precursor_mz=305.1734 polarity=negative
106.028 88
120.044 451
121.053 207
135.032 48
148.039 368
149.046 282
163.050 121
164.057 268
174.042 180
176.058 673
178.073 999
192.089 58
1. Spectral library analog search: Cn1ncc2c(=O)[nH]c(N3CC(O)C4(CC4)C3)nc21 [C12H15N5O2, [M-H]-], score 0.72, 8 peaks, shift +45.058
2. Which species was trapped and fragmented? [M-H]-
3. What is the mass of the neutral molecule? 306.1804
4. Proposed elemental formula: C14H22N6O2
5. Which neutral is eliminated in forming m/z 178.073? C7H13NO
6. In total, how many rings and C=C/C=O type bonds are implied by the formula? 7
7. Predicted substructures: amide, pyrazole, pyrimidine
8. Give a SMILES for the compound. n1cc2c(=O)[nH]c(N(CC)CC(=O)NC(C)(C)C)nc2n1C
9. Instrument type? Bruker timsTOF Pro 2
10. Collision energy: 60 eV
11. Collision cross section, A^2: 173.9
